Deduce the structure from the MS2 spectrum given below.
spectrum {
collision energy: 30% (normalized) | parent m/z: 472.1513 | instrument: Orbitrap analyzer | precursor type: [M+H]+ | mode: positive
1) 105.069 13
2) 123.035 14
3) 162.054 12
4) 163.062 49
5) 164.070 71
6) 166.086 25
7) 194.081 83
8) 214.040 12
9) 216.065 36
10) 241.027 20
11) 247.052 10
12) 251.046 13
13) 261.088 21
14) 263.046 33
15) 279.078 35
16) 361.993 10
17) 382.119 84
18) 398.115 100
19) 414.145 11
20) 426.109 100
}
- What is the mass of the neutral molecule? 471.1442
- Parent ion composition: C23H23FN3O7+
- Identify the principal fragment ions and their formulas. 426.109 C21H17FN3O6+; 398.115 C20H17FN3O5+; 382.119 C20H17FN3O4+
- Assign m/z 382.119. C20H17FN3O4+
- Parent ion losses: C2H6O (ethanol) to 426.109, C3H6O2 (C3H6O2 (methyl acetate or propionic acid)) to 398.115
- Top-ranked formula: C23H22FN3O7
- Anyone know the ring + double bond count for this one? 14
- What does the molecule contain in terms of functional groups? ester, amide, methoxy, benzene ring, aryl fluoride
- Structure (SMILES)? CCOC(=O)c1nn(-c2ccc(F)cc2)c(=O)cc1OCC(=O)Nc1ccc(OC)cc1OC
